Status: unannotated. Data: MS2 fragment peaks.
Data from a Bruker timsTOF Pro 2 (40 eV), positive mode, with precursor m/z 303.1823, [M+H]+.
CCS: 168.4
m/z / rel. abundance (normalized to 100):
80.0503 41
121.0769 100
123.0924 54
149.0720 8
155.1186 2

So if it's [M+H]+, the molecule itself is 303.1823 - 1.0073 = 302.1750 Da.
Mass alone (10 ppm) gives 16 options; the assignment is C16H22N4O2, error +2.5 ppm, RDBE 8.
Working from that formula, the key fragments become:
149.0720 C8H9N2O+, loss of C8H14N2O
123.0924 C7H11N2+, loss of C9H12N2O2
121.0769 C7H9N2+, loss of C9H14N2O2
80.0503 C5H6N+, loss of C11H17N3O2
Structural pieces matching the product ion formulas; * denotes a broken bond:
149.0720 *C(=O)c1nc(C)c(C)nc1C
123.0924 *c1nc(C)c(C)nc1C
121.0769 *c1nc(C)c(C)nc1C
Conclusion: (4aR,7aS)-6-methyl-1-(3,5,6-trimethylpyrazine-2-carbonyl)-octahydro-1H-pyrrolo[3,4-b]pyridin-5-one, C16H22N4O2, Cc1nc(C)c(C(=O)N2CCCC3C(=O)N(C)CC32)nc1C.
